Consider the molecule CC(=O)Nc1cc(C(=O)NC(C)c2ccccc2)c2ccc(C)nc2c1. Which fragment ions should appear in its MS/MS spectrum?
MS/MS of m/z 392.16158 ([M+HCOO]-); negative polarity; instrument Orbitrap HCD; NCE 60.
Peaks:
m/z          Height
-------------------------
44.99765     19
157.07622    100
199.08664    68
304.14459    7
